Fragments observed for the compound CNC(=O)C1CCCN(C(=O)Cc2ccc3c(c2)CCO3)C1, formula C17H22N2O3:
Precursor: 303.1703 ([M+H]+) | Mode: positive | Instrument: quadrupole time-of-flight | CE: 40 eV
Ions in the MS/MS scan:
Abundant (>30%) at m/z 133.0660.
Less abundant (5-30%) at m/z 84.0818, 112.0763, 114.0922, 125.1084, 143.1185.
Low abundance (<5%) at m/z 79.0557, 105.0704.
CCS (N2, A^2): 169.9
